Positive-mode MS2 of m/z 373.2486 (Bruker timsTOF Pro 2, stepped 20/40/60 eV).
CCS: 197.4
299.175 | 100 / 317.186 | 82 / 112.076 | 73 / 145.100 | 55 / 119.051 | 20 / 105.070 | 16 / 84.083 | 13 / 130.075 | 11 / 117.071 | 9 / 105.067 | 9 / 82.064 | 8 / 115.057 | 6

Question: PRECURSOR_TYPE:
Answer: [M+H]+
Question: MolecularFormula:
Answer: C22H32N2O3
Question: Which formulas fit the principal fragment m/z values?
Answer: 317.186 C18H25N2O3+; 299.175 C18H23N2O2+; 112.076 C6H10NO+
Question: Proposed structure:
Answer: Cc1ccccc1C1CCCN1C(=O)C1CCN(C(=O)OC(C)(C)C)CC1
